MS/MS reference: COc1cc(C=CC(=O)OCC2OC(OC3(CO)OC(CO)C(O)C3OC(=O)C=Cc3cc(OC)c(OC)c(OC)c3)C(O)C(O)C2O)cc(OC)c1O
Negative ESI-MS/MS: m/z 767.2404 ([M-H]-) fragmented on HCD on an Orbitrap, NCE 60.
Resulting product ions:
medium (5-30%): 175.0035
large (>30%): 149.0240,164.0475,190.0266,205.0500
